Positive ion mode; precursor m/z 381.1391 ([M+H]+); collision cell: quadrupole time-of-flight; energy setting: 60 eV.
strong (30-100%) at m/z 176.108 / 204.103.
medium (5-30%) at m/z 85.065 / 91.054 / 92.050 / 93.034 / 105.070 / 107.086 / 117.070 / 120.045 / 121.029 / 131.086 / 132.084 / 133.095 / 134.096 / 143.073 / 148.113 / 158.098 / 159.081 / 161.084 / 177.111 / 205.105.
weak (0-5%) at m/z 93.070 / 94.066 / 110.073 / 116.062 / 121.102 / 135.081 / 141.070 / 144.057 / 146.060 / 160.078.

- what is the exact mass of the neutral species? 380.1307
- Proposed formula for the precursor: C20H21N4O2S+
- Which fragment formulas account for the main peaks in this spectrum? 204.103 C12H14NO2+; 176.108 C11H14NO+; 134.096 C9H12N+; 120.045 C7H6NO+; 92.050 C6H6N+
- What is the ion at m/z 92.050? C6H6N+
- How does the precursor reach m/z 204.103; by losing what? C8H7N3S
- State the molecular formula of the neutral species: C20H20N4O2S
- Putative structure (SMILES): CC(C)(C)C(=O)Nc1cccc(C(=O)Nc2nc(-c3ccccc3)ns2)c1
